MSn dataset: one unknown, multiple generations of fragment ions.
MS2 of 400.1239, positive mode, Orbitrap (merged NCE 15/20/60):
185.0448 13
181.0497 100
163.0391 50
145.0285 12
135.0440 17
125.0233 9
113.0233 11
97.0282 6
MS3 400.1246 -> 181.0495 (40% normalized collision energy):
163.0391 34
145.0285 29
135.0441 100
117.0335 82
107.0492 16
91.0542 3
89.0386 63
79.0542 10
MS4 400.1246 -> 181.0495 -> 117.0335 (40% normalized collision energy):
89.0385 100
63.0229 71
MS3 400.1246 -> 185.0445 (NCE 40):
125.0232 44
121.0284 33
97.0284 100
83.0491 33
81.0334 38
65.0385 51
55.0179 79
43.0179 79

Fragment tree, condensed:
C17H22NO10+ -(C8H13NO6)-> C9H9O4+ -(CH4O3)-> C8H5O+
C17H22NO10+ -(C9H13NO5)-> C8H9O5+
ADDUCT	[M+NH4]+
FORMULA	C17H18O10
CLASS	Phenylpropanoids and polyketides > Cinnamic acids and derivatives > Hydroxycinnamic acids and derivatives
SMILES	O=C(C=Cc1ccc(O)c(O)c1)OC1C(O)C=C(C(=O)O)OC1C(O)CO
